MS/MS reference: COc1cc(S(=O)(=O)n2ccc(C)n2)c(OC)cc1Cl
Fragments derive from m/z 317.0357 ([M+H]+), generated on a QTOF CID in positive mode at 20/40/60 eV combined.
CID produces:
Peak	m/z (Th)	rel_int	Ion
1	171.0214	1.00	C8H8ClO2+
2	77.0387	0.72	C6H5+
3	108.0572	0.65
4	143.0264	0.58	C7H8ClO+
5	125.9872	0.51
6	110.9999	0.49	C6H4Cl+
7	234.9836	0.46	C8H8ClO4S+
8	187.0163	0.46
CCS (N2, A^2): 164.7
